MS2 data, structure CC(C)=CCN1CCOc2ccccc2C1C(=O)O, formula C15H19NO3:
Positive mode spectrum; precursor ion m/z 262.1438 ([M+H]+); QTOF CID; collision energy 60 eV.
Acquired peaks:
69.071	4
77.040	42
91.055	36
93.070	11
102.034	11
103.055	42
105.034	9
107.051	8
118.066	8
120.045	24
120.081	7
121.066	24
131.050	43
133.053	13
146.061	11
148.077	100
CCS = 158.2
